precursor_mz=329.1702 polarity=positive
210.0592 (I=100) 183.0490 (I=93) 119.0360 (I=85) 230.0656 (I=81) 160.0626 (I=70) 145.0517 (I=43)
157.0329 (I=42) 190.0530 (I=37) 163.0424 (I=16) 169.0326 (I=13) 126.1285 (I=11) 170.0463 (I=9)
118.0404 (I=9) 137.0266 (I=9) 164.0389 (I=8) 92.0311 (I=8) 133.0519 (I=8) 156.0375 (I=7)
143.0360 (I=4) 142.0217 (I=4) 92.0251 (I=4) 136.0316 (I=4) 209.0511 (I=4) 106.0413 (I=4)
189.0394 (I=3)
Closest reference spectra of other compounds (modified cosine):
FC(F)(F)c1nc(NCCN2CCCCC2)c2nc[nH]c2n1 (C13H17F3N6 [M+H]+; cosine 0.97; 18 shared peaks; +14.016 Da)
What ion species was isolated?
[M+H]+
Candidate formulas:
C18H29ClOS (+0.5 ppm), C17H29O2PS (+1.0 ppm), C14H19F3N6 (+1.8 ppm), C16H28N2OS2 (-4.2 ppm); 42 CHNOPSFCl formulas within 10 ppm
Formula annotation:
C14H19F3N6
Which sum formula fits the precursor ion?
C14H20F3N6+
Moieties:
tertiary amine; imidazole; pyrimidine; trifluoromethyl
SMILES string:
FC(F)(F)c1nc(NCCN2CCCCCC2)c2nc[nH]c2n1
Which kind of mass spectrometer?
Bruker timsTOF Pro 2
CE:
60 eV
Collision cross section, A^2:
168.2
